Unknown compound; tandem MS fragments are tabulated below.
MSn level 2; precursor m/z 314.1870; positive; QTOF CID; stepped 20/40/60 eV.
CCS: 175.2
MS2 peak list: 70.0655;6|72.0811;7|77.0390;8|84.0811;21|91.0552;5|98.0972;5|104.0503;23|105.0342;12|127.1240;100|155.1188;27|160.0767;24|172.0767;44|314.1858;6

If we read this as [M+H]+, the neutral should be 314.1870 - 1.0073 = 313.1797 Da.
Taking C18H23N3O2 from the 25 candidates at 10 ppm (+2.2 ppm error, RDBE 9).
The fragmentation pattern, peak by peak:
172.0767 C11H10NO+, loss of C7H14N2O
160.0767 C10H10NO+, loss of C8H14N2O
155.1188 C8H15N2O+, loss of C10H9NO
127.1240 C7H15N2+, loss of C11H9NO2
98.0972 C6H12N+, loss of C12H12N2O2
84.0811 C5H10N+, loss of C13H14N2O2
77.0390 C6H5+, loss of C12H19N3O2; phenyl
72.0811 C4H10N+, loss of C14H14N2O2
70.0655 C4H8N+, loss of C14H16N2O2
Fragment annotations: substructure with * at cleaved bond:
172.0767 *Cc1oc(-c2ccccc2)nc1C
160.0767 *c1oc(-c2ccccc2)nc1C
155.1188 *CN1CCCNC(=O)C1CC
77.0390 *c1ccccc1
The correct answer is (3S)-3-ethyl-4-[(4-methyl-2-phenyl-1,3-oxazol-5-yl)methyl]-1,4-diazepan-2-one, C18H23N3O2, SMILES CCC1C(=O)NCCCN1Cc1oc(-c2ccccc2)nc1C.
